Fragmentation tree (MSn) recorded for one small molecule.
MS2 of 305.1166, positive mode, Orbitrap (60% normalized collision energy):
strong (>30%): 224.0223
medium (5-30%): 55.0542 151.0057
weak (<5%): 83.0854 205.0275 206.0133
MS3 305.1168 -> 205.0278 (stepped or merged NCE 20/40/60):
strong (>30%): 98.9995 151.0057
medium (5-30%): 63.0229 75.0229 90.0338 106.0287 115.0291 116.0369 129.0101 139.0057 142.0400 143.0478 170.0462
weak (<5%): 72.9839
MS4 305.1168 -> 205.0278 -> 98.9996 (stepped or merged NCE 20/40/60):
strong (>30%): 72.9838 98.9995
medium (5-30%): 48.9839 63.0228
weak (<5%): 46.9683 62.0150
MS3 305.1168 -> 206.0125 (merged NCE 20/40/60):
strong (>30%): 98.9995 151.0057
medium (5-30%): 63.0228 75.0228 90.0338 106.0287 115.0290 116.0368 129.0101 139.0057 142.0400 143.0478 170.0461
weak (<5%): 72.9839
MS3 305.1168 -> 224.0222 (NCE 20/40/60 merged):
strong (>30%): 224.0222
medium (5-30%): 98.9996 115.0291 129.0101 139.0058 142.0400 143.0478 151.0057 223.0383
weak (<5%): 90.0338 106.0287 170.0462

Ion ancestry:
C15H18ClN4O+ -(C6H12O)-> C9H6ClN4+
C15H18ClN4O+ -(C6H13N)-> C9H5ClN3O+
Question: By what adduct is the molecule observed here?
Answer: [M+H]+
Question: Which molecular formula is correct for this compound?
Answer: C15H17ClN4O
Question: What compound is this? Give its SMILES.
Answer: O=C(NC1CCCCC1)c1ncn(-c2ccc(Cl)cc2)n1
